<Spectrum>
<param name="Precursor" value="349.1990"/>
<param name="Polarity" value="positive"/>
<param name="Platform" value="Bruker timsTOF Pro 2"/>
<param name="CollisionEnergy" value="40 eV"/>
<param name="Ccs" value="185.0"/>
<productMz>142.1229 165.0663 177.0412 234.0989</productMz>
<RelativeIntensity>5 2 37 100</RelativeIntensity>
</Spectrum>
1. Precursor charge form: [M+H]+
2. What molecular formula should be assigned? C16H24N6O3
3. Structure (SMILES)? CC1CN(CCN(C)C(=O)c2n[nH]c3c(=O)n(C)cnc23)CC(C)O1
